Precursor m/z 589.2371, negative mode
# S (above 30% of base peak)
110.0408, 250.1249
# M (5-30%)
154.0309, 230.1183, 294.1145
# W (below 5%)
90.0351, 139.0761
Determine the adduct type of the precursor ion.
[2M-H]-
Monoisotopic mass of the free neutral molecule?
295.1220
Candidate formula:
C15H18FNO4
Report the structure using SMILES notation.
O=C(O)c1cc(NC(=O)C(O)C2CCCCC2)ccc1F
MS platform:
Bruker timsTOF Pro 2
Energy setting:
60 eV
CCS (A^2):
235.2
